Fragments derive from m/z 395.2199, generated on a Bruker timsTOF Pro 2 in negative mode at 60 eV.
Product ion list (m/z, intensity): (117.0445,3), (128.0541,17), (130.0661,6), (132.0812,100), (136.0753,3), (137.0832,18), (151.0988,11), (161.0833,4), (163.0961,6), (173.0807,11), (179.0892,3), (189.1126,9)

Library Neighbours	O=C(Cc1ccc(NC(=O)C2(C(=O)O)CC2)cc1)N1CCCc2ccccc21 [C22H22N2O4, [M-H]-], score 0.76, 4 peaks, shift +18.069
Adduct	[M-H]-
Candidate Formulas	C21H28N6O2 (-0.5 ppm), C16H31F3N6S (-2.8 ppm), C17H36N2O6S (-5.6 ppm), C15H30F2N6O4 (-6.3 ppm); 56 CHNOPSFCl formulas within 10 ppm
Formula	C21H28N6O2
Groups	amide, alcohol, pyridine, pyrrolidine, pyrimidine
Smiles	CN(C)c1cc(N2CC(O)CC2CNC(=O)c2cncc3c2CCCC3)ncn1
